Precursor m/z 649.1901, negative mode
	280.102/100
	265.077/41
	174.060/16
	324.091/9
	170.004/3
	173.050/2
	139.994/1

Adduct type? [2M-H]-
What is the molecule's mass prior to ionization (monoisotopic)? 325.0984
Determine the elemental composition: C15H19NO5S
Assigned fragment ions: 324.091 C15H18NO5S-; 280.102 C14H18NO3S-; 174.060 C7H12NO2S-
Please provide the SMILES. COc1cc(C(=O)O)ccc1S(=O)(=O)NC1CCCC2CC21
MS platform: Bruker timsTOF Pro 2
CE: 60 eV
Collision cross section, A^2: 241.8
